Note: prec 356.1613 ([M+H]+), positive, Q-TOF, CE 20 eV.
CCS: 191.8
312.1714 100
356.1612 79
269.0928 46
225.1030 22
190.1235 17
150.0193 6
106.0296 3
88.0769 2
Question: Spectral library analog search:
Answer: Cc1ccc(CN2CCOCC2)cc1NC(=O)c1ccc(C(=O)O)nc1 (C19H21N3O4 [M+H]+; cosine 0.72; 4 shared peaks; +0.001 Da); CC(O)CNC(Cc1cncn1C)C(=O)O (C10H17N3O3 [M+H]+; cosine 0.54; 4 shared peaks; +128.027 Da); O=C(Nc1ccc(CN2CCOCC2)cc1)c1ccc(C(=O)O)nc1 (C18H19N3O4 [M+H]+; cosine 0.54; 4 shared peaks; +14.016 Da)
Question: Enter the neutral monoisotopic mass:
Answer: 355.1532
Question: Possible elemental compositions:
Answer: C19H27ClFNS (+1.0 ppm), C19H21N3O4 (+2.3 ppm), C12H18FN9O3 (+6.6 ppm), C16H25N3O4S (-7.2 ppm), C19H24ClF2NO (+7.3 ppm); 58 CHNOPSFCl formulas within 10 ppm
Question: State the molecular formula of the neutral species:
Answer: C19H21N3O4
Question: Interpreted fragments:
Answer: 312.1714 C18H22N3O2+; 269.0928 C15H13N2O3+; 225.1030 C14H13N2O+; 190.1235 C12H16NO+; 150.0193 C7H4NO3+
Question: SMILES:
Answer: O=C(NC(CN1CCOCC1)c1ccccc1)c1ccc(C(=O)O)nc1
